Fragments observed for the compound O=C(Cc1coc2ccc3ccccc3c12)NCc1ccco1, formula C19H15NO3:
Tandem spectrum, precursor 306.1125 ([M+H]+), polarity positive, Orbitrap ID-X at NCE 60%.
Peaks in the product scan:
> 30 %:
81.0331
5–30 %:
53.0383 / 153.0695 / 181.0645
≤ 5 %:
221.0598
